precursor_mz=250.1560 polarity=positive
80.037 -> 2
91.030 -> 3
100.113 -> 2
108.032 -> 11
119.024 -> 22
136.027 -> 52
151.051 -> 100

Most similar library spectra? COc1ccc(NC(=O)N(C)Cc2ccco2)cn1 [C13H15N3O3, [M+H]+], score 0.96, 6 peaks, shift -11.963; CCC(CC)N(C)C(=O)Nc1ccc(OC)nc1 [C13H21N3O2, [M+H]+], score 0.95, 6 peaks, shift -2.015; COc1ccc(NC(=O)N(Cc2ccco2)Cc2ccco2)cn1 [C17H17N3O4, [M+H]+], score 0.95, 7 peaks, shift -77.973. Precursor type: [M+H]+. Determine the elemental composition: C13H19N3O2. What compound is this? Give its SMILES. COc1ccc(NC(=O)N2CCCC(C)C2)cn1. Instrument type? Bruker timsTOF Pro 2. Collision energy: 40 eV. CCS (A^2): 162.5.
